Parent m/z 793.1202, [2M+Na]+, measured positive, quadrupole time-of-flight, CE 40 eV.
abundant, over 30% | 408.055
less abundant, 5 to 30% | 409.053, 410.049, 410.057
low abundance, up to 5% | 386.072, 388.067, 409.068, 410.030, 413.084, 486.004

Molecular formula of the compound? C19H16ClN3O2S.
